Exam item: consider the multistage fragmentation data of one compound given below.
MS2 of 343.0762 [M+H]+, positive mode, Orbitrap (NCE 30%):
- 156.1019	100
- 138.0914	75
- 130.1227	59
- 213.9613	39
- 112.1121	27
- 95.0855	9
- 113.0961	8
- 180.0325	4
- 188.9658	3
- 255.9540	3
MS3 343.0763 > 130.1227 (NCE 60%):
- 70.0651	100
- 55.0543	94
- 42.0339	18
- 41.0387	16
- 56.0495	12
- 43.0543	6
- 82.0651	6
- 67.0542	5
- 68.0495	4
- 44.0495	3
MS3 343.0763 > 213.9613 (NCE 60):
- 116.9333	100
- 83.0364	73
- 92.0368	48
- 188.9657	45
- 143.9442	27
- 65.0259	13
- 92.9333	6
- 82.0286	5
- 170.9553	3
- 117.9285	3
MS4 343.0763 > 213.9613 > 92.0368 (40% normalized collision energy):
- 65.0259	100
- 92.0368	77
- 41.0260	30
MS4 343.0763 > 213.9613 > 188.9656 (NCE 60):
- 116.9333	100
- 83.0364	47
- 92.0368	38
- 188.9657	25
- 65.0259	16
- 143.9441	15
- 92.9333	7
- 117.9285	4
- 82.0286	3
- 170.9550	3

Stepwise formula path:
C13H20BrN4O2+ -(C6H4BrN3O)-> C7H16NO+
C13H20BrN4O2+ -(C7H15NO)-> C6H5BrN3O+ -(CHBrNO)-> C5H4N2+
1. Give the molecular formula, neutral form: C13H19BrN4O2
2. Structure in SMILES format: CC1(C)CN(C(=O)NCc2ncc(Br)cn2)CCC1O
